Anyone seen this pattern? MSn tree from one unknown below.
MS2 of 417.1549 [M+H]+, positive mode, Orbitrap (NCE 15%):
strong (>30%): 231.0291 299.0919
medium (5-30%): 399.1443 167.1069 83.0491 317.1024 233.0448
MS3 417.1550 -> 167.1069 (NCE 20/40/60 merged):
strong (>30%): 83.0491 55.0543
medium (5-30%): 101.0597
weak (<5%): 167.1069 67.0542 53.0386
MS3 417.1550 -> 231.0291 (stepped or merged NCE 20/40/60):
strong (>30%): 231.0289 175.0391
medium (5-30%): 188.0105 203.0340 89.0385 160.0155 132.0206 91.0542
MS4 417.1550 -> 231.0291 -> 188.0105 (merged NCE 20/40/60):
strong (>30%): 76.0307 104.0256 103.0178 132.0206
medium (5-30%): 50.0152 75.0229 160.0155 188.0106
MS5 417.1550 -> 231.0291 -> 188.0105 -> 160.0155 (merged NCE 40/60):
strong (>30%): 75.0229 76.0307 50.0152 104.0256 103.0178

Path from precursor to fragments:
C22H25O8+ -(C12H10O6)-> C10H15O2+
C22H25O8+ -(C10H18O3)-> C12H7O5+ -(C2H3O)-> C10H4O4+ -(CO)-> C9H4O3+
Question: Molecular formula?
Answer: C22H24O8
Question: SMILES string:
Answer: CC=C(C)C(=O)OC(COc1c2occc2c(OC)c2ccc(=O)oc12)C(C)(C)O
Question: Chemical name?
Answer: [3-Hydroxy-1-(4-methoxy-7-oxofuro[3,2-g]chromen-9-yl)oxy-3-methylbutan-2-yl] (E)-2-methylbut-2-enoate
